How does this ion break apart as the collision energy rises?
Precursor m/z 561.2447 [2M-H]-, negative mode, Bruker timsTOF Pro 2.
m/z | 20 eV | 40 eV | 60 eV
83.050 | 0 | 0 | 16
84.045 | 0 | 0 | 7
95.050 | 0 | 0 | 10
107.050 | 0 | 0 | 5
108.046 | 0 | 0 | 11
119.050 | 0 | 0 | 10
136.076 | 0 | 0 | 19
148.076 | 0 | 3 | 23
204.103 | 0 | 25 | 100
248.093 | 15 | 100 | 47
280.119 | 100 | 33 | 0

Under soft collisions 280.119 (C14H18NO5-) leads; under hard collisions 204.103 (C12H14NO2-) leads.
FRAGMENTS: 280.119 C14H18NO5-, 248.093 C13H14NO4-, 204.103 C12H14NO2-, 148.076 C9H10NO-, 136.076 C8H10NO-, 108.046 C6H6NO-, 83.050 C5H7O-
FORMULA: C14H19NO5
SMILES: CCc1ccc(C(COC)NC(=O)C2CC2C(=O)O)o1
